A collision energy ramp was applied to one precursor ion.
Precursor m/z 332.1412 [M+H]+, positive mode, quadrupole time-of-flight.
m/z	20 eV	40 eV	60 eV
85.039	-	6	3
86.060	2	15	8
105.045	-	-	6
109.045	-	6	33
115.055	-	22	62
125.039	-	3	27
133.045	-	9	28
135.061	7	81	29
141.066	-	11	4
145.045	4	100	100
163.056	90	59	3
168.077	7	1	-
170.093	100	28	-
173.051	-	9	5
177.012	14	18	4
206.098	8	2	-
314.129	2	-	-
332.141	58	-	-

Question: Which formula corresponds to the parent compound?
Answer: C17H18FN3O3
Question: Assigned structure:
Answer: Cc1nnc(C2CN(C(=O)C3CC3c3ccc(F)cc3)CCO2)o1
Question: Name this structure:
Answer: 4-[2-(4-fluorophenyl)cyclopropanecarbonyl]-2-(5-methyl-1,3,4-oxadiazol-2-yl)morpholine
